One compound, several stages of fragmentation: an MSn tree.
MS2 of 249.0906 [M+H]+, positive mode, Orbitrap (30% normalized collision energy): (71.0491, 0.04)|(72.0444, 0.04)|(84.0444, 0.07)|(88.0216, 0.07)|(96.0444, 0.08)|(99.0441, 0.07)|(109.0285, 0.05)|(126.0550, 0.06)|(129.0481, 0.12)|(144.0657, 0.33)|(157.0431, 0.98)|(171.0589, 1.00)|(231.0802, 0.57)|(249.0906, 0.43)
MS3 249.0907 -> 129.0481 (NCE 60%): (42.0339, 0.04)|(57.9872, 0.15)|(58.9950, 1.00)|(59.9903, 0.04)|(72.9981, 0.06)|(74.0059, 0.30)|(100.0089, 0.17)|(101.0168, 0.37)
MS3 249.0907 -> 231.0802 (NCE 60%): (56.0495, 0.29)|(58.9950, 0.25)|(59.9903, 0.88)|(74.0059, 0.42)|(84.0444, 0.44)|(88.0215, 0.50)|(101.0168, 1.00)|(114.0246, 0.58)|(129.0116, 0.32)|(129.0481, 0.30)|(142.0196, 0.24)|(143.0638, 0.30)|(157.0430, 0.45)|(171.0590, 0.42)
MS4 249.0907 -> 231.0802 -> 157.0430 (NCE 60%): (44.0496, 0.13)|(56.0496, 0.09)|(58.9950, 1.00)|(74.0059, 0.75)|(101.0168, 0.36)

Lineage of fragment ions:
C9H17N2O4S+ -(C4H8O4)-> C5H9N2S+
C9H17N2O4S+ -(H2O)-> C9H15N2O3S+ -(C3H6O2)-> C6H9N2OS+
What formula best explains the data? C9H16N2O4S. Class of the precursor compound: Organooxygen compounds / Carbohydrates and carbohydrate conjugates. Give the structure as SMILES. CCNC1=NC2C(OC(CO)C(O)C2O)S1.
